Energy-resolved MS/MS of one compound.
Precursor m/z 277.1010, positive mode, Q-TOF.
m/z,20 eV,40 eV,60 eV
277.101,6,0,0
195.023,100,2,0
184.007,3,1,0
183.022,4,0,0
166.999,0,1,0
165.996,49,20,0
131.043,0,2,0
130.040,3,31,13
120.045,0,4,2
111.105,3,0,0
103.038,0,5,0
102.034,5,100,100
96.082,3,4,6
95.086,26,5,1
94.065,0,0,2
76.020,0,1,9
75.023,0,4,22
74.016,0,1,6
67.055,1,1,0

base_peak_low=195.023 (C8H7N2O2S+); base_peak_high=102.034 (C7H4N+)
1. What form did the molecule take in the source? [M+H]+
2. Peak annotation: 195.023 C8H7N2O2S+, 165.996 C7H4NO2S+, 102.034 C7H4N+, 95.086 C7H11+, 75.023 C6H3+
3. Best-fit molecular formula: C14H16N2O2S
4. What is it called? 2-[(4,5-dimethyl-1,2,3,6-tetrahydropyridin-1-yl)sulfonyl]benzonitrile
5. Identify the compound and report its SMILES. CC1=C(C)CN(S(=O)(=O)c2ccccc2C#N)CC1
